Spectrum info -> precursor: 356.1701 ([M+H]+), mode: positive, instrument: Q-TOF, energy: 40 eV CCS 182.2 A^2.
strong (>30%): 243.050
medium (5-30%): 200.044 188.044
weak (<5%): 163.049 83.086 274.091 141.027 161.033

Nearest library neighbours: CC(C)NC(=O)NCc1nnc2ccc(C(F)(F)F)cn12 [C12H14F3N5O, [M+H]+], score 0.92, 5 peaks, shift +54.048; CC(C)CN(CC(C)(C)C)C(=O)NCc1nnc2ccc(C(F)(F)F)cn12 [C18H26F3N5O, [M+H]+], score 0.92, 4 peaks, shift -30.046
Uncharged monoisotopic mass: 355.1620
Elemental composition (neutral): C16H20F3N5O
Product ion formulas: 243.050 C9H6F3N4O+; 200.044 C8H5F3N3+; 188.044 C7H5F3N3+
2D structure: CC(N(C)C(=O)NCc1nnc2ccc(C(F)(F)F)cn12)C1(C)CC1
